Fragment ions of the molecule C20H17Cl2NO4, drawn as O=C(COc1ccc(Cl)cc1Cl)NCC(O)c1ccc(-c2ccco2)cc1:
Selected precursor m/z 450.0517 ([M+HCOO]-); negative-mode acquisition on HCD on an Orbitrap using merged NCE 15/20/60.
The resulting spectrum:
strong (>30%): 75.0082 160.9560 [C6H3Cl2O-]
medium (5-30%): 44.9977 159.9719 404.0451 [C20H16Cl2NO4-]
weak (<5%): 124.9794 [C6H2ClO-]
